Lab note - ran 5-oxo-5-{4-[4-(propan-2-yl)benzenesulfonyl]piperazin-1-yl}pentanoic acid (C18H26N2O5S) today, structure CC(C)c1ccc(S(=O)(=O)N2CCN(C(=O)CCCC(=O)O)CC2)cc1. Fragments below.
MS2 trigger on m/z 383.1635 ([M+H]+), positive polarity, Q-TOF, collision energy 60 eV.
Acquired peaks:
Tall (>30%): m/z 85.0763,100.0765,99.0684,91.0548,119.0864
Medium (5-30%): m/z 87.0441,153.1029,112.0763
CCS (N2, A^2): 191.9
